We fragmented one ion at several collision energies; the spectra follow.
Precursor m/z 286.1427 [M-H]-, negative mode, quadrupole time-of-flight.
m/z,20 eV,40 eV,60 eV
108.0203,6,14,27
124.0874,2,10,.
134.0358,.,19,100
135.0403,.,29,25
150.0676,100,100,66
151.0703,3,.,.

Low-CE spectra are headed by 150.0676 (C7H8N3O-); high-CE spectra are headed by 134.0358 (C6H4N3O-).
Q: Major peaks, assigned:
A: 150.0676 C7H8N3O-, 134.0358 C6H4N3O-, 124.0874 C6H10N3-, 108.0203 C4H2N3O-
Q: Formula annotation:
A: C13H17N7O
Q: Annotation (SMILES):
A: CC(C)c1cc(NC(=O)Nc2ccn(CCC#N)n2)[nH]n1
